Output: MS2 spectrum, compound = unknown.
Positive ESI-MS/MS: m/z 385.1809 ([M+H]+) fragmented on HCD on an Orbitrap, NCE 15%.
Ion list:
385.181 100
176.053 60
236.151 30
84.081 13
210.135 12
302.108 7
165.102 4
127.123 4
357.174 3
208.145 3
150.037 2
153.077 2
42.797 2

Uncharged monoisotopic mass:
384.1732
Which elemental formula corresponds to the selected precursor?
C19H25N6OS+
Give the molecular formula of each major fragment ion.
302.108 C14H16N5OS+; 236.151 C11H18N5O+; 210.135 C9H16N5O+; 176.053 C10H10NS+; 84.081 C5H10N+
Formula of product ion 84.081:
C5H10N+
Single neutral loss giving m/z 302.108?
C5H9N
Do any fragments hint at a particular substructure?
84.081 = tetrahydropyridinium (piperidine type)
MolecularFormula:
C19H24N6OS
Calculate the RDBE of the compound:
11
Identify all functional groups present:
amide; secondary amine; benzene ring; piperidine; thiazole
Translate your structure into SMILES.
Cc1c(C(=O)NC(C)Cc2nc3ccccc3s2)nnn1C1CCNCC1
